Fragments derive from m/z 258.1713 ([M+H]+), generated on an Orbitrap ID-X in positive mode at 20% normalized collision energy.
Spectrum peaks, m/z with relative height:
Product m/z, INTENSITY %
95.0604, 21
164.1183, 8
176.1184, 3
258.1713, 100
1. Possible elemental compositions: C14H19N5 (-0.1 ppm), C11H20FN5O (-4.5 ppm)
2. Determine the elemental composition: C14H19N5
3. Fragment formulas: 164.1183 C9H14N3+, 95.0604 C5H7N2+
4. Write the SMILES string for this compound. Cc1nc2c(c(NCc3cnn(C)c3)n1)CCCC2
